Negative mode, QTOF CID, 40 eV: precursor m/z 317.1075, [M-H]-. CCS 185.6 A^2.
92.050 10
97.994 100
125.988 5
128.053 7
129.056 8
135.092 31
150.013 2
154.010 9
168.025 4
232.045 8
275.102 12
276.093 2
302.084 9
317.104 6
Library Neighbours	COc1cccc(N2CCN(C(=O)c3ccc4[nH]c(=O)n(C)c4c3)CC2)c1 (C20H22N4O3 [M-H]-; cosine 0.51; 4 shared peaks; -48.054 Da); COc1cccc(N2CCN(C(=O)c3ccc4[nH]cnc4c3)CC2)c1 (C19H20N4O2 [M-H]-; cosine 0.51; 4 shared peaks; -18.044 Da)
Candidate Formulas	C15H18N4O2S (-0.8 ppm), C10H18F4N4OS (+3.2 ppm), C8H21ClFN6O2P (+3.6 ppm), C14H23ClN2O2S (-6.6 ppm), C11H20F2O8 (+6.8 ppm); 57 CHNOPSFCl formulas within 10 ppm
Formula	C15H18N4O2S
Fragments	302.084 C14H14N4O2S-
Groups	amide; thioether; benzene ring; imidazole
Smiles	CSc1ncc(C(=O)NCCNC(C)=O)n1-c1ccccc1
